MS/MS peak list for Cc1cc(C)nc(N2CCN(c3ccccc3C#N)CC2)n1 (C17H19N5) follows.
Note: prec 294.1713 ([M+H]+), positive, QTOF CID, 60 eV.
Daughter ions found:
67.0299 176
77.0392 726
80.0502 195
82.0657 159
91.0545 328
92.0510 143
101.0389 323
104.0499 278
107.0609 999
108.0812 178
109.0761 170
117.0565 233
123.0920 236
124.0882 141
128.0500 552
145.0764 412
148.0872 264
150.1031 745
CCS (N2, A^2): 165.9
